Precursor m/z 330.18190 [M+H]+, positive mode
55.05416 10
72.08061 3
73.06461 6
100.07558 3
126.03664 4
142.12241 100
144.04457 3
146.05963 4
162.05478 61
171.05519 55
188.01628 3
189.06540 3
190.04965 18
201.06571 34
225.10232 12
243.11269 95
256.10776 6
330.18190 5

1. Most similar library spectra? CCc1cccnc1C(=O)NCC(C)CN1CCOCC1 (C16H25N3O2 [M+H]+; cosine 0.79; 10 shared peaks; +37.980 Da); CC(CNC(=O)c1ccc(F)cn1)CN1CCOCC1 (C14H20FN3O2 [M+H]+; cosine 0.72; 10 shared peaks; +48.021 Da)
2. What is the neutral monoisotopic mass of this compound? 329.1739
3. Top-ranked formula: C18H23N3O3
4. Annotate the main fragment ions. 243.11269 C14H15N2O2+; 225.10232 C14H13N2O+; 201.06571 C11H9N2O2+; 171.05519 C10H7N2O+; 142.12241 C8H16NO+
5. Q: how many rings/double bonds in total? 9
6. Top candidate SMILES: O=C(NCCCCN1CCOCC1)c1cc(=O)c2ccccc2[nH]1
7. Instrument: Orbitrap ID-X
8. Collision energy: NCE 45%
